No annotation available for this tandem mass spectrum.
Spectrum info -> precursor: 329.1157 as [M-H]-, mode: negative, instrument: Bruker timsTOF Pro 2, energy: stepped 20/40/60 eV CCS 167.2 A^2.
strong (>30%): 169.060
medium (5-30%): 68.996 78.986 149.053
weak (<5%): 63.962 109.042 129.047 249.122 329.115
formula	C12H21F3N2O3S
smiles	CN(CC(=O)NCC(F)(F)F)C1CCCCC1S(C)(=O)=O
